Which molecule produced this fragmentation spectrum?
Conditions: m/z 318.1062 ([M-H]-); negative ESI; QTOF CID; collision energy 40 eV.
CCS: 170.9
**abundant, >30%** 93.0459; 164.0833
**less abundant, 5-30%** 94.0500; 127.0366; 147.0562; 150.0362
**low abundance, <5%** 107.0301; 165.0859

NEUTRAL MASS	319.1132
FORMULA	C16H15F2N3O2
GROUPS	amide, benzene ring, pyridine, aryl fluoride
SMILES	O=C(Cc1cccc(F)c1F)NCCC(=O)Nc1ccncc1
